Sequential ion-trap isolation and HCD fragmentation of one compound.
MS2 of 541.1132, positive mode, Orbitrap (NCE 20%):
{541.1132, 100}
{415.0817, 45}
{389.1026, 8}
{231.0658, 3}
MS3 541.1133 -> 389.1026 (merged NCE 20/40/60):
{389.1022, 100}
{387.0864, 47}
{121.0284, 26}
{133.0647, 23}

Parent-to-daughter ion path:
C30H21O10+ -(C7H4O4)-> C23H17O6+
Adduct: [M+H]+
Formula: C30H20O10
Smiles: O=C1c2c(O)cc(O)cc2OC(c2ccc(O)cc2)C1c1c(O)cc(O)c2c(=O)cc(-c3ccc(O)cc3)oc12
Name: Volkensiflavone
